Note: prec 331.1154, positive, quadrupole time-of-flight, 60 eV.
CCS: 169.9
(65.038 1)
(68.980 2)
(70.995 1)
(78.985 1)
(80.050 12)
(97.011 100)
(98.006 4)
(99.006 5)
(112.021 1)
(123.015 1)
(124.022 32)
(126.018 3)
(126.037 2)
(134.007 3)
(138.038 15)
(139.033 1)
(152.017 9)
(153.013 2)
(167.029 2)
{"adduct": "[M+H]+", "formula": "C14H22N2O3S2", "fragments": "152.017 C7H6NOS+, 124.022 C6H6NS+, 98.006 C4H4NS+, 80.050 C5H6N+", "smiles": "C1CC1c1ncsc1C(=O)N(CCS(C)(=O)=O)C(C)(C)C"}
